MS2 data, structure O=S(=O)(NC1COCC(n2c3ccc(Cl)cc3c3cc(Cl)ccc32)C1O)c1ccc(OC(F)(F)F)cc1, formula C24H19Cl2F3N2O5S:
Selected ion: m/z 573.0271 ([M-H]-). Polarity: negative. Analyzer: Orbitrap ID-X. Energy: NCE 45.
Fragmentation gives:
tall, > 30 %:
224.983,233.987
medium, 5–30 %:
239.994,84.990,275.998,338.031,266.008
short, ≤ 5 %:
282.005,177.016
